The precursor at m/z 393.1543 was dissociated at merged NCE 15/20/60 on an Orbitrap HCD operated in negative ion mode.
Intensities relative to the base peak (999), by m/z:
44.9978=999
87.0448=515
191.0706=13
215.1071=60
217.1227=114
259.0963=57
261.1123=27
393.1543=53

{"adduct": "[M+HCOO]-", "candidate_formulas": "C8H17F5N10 (+0.9 ppm), C17H26F2O3S (-2.8 ppm), C19H24O6 (-3.4 ppm); 32 CHNOPSFCl formulas within 5 ppm", "formula": "C19H24O6", "fragments": "259.0963 C15H15O4-, 217.1227 C14H17O2-, 215.1071 C14H15O2-, 87.0448 C4H7O2-, 44.9978 CHO2-", "class": "Prenol lipids / Terpene lactones", "np_class": "Terpenoids / Sesquiterpenoids / Germacrane sesquiterpenoids", "name": "tagitinin C", "smiles": "C=C1C(=O)OC2C=C(C)C(=O)C=CC(C)(O)CC(OC(=O)C(C)C)C12", "main_genus": "Tithonia"}
